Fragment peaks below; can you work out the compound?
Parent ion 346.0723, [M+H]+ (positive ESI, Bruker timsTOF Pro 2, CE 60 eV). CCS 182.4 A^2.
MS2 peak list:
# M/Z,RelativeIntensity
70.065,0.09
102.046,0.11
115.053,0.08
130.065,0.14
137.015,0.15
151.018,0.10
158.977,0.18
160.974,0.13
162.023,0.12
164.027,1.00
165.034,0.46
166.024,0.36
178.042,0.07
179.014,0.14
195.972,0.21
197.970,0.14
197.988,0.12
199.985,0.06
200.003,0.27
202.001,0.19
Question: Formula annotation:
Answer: C14H17Cl2N3O3
Question: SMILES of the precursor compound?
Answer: CC(C(=O)NC(N)=O)N1CCOC(c2ccc(Cl)c(Cl)c2)C1
